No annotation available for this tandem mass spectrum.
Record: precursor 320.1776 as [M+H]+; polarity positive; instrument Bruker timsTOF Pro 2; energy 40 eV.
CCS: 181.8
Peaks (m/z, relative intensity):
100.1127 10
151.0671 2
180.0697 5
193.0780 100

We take [M+H]+, so the intact neutral weighs 320.1776 - 1.0073 = 319.1703 Da.
Elemental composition C17H22FN3O2 (+2.3 ppm, RDBE 8), picked from 23 formulas within 10 ppm.
Here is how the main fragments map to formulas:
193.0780 C10H10FN2O+, loss of C7H13NO
180.0697 C9H9FN2O+, loss of C8H14NO
100.1127 C6H14N+, loss of C11H9FN2O2
Annotated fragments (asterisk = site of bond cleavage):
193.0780 *CNc1cc2c(cc1F)NC(=O)CC2
180.0697 *Nc1cc2c(cc1F)NC(=O)CC2
100.1127 *N1CCCCCC1
The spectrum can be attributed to 6-{[2-(azepan-1-yl)-2-oxoethyl]amino}-7-fluoro-1,2,3,4-tetrahydroquinolin-2-one, C17H22FN3O2, N(CC(=O)N1CCCCCC1)c1cc2c(cc1F)NC(=O)CC2.
